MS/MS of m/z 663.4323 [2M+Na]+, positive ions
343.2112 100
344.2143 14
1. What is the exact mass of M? 320.2212
2. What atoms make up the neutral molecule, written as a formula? C17H28N4O2
3. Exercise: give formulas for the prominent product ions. 343.2112 C17H28N4NaO2+
4. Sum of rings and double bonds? 6
5. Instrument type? Bruker timsTOF Pro 2
6. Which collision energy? 20/40/60 eV combined
7. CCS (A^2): 254.4
